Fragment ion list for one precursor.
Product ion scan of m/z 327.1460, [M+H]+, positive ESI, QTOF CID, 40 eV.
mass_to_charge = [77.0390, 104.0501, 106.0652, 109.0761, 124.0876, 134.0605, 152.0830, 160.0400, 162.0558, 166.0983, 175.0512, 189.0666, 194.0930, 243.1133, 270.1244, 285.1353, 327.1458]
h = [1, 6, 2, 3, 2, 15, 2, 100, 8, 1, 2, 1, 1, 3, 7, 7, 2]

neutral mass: 326.1379
precursor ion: C17H19N4O3+
fragments: 162.0558 C9H8NO2+; 160.0400 C9H6NO2+; 134.0605 C8H8NO+
formula: C17H18N4O3
rdbe: 11
groups: amide, pyridine, piperidine, furan
smiles: Cc1ccc2oc(C(=O)N3CCCC(c4noc(C)n4)C3)cc2n1
